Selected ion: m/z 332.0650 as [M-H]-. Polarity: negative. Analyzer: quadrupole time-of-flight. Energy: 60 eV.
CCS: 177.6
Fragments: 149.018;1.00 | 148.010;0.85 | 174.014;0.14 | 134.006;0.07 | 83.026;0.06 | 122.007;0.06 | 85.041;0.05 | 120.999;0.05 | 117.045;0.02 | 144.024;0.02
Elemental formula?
C14H15N5OS2
Structure, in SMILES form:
c1ccc2sc(NCC3CN(c4nncs4)CCO3)nc2c1
